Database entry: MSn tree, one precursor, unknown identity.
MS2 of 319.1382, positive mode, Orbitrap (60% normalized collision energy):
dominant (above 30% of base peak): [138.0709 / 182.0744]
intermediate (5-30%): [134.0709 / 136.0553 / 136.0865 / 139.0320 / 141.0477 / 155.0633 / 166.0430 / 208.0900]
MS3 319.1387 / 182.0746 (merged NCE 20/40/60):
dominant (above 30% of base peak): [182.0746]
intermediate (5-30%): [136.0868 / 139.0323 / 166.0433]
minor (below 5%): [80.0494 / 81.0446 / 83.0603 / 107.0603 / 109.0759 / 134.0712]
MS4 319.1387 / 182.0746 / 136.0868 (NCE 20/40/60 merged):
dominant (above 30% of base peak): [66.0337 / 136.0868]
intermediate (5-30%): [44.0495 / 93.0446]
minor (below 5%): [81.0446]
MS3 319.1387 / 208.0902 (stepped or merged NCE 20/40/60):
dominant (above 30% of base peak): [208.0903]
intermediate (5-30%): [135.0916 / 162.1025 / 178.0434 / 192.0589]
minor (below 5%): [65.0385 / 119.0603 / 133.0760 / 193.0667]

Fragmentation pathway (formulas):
C16H20FN4S+, minus C8H8FN gives C8H12N3S+, minus CH2S gives C7H10N3+
C16H20FN4S+, minus C6H6FN gives C10H14N3S+
Question: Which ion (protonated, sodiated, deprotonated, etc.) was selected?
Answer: [M+H]+
Question: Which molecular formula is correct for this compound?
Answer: C16H19FN4S
Question: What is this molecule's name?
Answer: 4-[4-(4-fluorophenyl)piperazin-1-yl]-5-methyl-2-(methylsulfanyl)pyrimidine
Question: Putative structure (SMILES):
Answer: CSc1ncc(C)c(N2CCN(c3ccc(F)cc3)CC2)n1
